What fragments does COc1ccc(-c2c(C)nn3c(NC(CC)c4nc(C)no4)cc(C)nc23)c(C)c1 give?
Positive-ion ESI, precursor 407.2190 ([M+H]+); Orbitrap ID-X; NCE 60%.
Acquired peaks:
(323.188, 100) (C19H23N4O+);
(293.141, 80) (C17H17N4O+);
(282.161, 47);
(308.164, 45);
(252.114, 44) (C15H14N3O+);
(267.136, 30) (C14H15N6+);
(242.129, 30);
(236.119, 24) (C15H14N3+)
